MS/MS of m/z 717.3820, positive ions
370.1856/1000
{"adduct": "[2M+Na]+", "formula": "C17H25N5O3", "precursor_ion": "C34H50N10NaO6+", "fragments": "370.1856 C17H25N5NaO3+", "instrument": "Bruker timsTOF Pro 2", "collision_energy": "20 eV", "ccs": "272.9"}
